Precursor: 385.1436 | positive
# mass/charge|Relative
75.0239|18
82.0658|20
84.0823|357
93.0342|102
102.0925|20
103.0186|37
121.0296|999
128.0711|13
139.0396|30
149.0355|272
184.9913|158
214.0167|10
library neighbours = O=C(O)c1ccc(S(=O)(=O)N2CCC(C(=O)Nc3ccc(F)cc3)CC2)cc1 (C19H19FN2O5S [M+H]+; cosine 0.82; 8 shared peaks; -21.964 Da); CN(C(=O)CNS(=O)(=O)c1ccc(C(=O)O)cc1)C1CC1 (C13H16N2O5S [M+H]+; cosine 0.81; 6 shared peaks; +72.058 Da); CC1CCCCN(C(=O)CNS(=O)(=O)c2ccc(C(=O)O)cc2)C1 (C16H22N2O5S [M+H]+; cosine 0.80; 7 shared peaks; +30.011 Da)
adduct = [M+H]+
neutral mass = 384.1355
candidate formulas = C17H24N2O6S (+2.1 ppm), C23H25FS2 (-4.8 ppm), C19H22F2O6 (-5.5 ppm), C18H20ClF3N4 (+9.0 ppm); 127 CHNOPSFCl formulas within 10 ppm
formula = C17H24N2O6S
fragments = 184.9913 C7H5O4S+; 121.0296 C7H5O2+; 84.0823 C5H10N+
rdbe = 7
smiles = CC(C)OC1CCN(C(=O)CNS(=O)(=O)c2ccc(C(=O)O)cc2)CC1
instrument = Bruker timsTOF Pro 2
collision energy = 60 eV
ccs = 197.1
